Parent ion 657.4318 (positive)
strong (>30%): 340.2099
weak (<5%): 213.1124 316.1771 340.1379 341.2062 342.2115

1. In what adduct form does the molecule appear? [2M+Na]+
2. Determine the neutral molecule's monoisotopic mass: 317.2216
3. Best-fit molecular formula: C17H27N5O
4. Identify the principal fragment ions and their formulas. 340.2099 C17H27N5NaO+
5. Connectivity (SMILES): CCN(CC(=O)N1CCC(N(C)Cc2ncccn2)C1)C1CC1
6. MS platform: Bruker timsTOF Pro 2
7. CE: 60 eV
8. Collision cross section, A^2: 266.6
